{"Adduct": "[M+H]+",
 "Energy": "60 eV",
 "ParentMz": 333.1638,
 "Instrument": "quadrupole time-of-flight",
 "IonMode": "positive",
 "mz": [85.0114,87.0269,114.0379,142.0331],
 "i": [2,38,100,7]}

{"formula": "C18H24N2O2S", "smiles": "n1(CC(=O)N(c2cc(C)ccc2C)C(C)C)c(C)c(C)sc1=O", "name": "2-(4,5-dimethyl-2-oxo-2,3-dihydro-1,3-thiazol-3-yl)-N-(2,5-dimethylphenyl)-N-(propan-2-yl)acetamide"}
